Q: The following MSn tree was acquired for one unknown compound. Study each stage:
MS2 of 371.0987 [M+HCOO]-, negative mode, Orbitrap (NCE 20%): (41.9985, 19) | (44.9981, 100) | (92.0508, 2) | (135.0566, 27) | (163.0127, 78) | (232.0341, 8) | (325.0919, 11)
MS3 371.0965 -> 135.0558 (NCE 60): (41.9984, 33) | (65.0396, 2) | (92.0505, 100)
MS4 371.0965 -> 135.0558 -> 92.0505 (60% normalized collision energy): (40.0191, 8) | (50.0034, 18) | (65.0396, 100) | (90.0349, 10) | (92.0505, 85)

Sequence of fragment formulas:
C15H14F3N4O4- -(C8H7F3N2O3)-> C7H7N2O- -(CHNO)-> C6H6N-
Formula: C14H13F3N4O2
Smiles: O=C(NCCn1nc(C(F)(F)F)ccc1=O)Nc1ccccc1
